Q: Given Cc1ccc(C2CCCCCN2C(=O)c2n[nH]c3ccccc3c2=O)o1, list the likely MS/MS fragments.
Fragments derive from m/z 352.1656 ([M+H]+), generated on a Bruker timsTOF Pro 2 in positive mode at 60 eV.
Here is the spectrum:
77.0395 13 C6H5+
79.0553 4 C6H7+
81.0708 2 C6H9+
89.0393 21 C7H5+
90.0344 68 C6H4N+
91.0549 13 C7H7+
93.0705 6 C7H9+
95.0497 27 C6H7O+
103.0550 2 C8H7+
105.0701 3 C8H9+
115.0548 4 C9H7+
117.0453 46 C7H5N2+
121.0656 5 C8H9O+
145.0404 100 C8H5N2O+
173.0356 5 C9H5N2O2+
Collision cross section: 177.8
